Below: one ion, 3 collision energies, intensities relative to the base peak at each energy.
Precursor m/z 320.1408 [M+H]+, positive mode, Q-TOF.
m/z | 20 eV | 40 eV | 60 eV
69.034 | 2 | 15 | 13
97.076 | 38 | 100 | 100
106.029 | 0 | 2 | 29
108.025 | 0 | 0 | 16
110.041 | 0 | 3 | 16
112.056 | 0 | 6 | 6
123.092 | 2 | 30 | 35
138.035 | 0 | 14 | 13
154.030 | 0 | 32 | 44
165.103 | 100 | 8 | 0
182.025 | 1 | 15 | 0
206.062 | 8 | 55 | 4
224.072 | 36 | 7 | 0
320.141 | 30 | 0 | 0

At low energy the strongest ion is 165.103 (C9H13N2O+), but at high energy 97.076 (C5H9N2+) outgrows it.
- Which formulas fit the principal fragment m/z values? 224.072 C11H11FNO3+; 206.062 C11H9FNO2+; 182.025 C8H5FNO3+; 165.103 C9H13N2O+; 154.030 C7H5FNO2+; 138.035 C7H5FNO+; 123.092 C7H11N2+; 110.041 C6H5FN+
- Suggest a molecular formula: C16H18FN3O3
- What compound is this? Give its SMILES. Cc1cc(C)n(C(C)CC(=O)Nc2cc(C(=O)O)ccc2F)n1
